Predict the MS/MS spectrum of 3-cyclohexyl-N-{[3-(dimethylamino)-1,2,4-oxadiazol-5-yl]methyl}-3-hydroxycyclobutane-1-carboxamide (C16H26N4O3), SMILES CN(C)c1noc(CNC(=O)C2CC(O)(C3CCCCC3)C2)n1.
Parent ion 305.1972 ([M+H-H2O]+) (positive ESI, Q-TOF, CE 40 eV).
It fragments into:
MZ = 135.117; I = 0.713; ann = C10H15+ / MZ = 126.066; I = 0.487; ann = C5H8N3O+ / MZ = 107.086; I = 0.519; ann = C8H11+ / MZ = 93.070; I = 1.000; ann = C7H9+ / MZ = 91.054; I = 0.282; ann = C7H7+ / MZ = 81.070; I = 0.280; ann = C6H9+ / MZ = 79.055; I = 0.549; ann = C6H7+ / MZ = 77.039; I = 0.288; ann = C6H5+
